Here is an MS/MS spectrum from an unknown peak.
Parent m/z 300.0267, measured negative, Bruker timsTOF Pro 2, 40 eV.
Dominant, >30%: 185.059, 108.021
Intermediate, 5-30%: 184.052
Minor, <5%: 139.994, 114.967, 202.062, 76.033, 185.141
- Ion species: [M-H]-
- Determine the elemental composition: C11H9F2N3O3S
- Functional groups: amide, sulfone, benzene ring, pyrazole
- Propose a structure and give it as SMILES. O=C(Nc1cc[nH]n1)c1ccc(S(=O)(=O)C(F)F)cc1
